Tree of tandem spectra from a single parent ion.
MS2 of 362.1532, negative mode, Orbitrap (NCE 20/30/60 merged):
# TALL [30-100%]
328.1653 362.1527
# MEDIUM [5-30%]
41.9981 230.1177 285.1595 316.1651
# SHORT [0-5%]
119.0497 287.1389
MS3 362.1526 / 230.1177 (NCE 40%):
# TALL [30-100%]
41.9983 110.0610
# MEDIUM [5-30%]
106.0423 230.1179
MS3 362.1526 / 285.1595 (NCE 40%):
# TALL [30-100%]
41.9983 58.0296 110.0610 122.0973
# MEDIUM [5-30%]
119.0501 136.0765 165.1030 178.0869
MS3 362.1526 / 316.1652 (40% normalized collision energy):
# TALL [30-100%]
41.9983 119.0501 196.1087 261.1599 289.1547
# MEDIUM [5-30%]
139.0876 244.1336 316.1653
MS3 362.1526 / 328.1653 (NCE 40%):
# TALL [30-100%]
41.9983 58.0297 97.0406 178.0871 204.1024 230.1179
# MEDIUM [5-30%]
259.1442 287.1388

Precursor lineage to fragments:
C18H24N3O3S-, minus C4H8N2OS gives C14H16NO2-
C18H24N3O3S-, minus CH3NOS gives C17H21N2O2-
C18H24N3O3S-, minus CH2S gives C17H22N3O3-
C18H24N3O3S-, minus H2S gives C18H22N3O3-
Adduct: [M-H]-
Formula: C18H25N3O3S
Smiles: O=C1NC2CSC(CCCCC(=O)NCCc3ccc(O)cc3)C2N1
Name: Biotinyl tyramide
